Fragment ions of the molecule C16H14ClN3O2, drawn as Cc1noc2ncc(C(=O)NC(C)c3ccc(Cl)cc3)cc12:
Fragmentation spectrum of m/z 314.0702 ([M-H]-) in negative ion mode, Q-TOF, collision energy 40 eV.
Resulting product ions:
over 30% | 118.018
5 to 30% | 284.023, 134.012, 91.006, 111.001, 89.014, 135.020, 146.011, 133.040
up to 5% | 90.022, 106.030, 91.030
